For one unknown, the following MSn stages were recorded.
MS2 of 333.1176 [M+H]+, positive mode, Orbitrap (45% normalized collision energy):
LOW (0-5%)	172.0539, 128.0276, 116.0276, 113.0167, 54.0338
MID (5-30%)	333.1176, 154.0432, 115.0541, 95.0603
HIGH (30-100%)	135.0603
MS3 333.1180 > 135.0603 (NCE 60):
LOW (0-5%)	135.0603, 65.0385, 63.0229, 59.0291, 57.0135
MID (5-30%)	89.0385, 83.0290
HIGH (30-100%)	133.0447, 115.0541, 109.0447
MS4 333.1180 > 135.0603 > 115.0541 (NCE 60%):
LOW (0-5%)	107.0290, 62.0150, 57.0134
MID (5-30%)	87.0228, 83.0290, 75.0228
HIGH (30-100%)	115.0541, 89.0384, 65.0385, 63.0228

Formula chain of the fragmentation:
C16H18FN4OS+ -(C7H10N4OS)-> C9H8F+ -(FH)-> C9H7+
Formula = C16H17FN4OS
Smiles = Cc1nnc(N2CC(NC(=O)C3(c4ccc(F)cc4)CC3)C2)s1
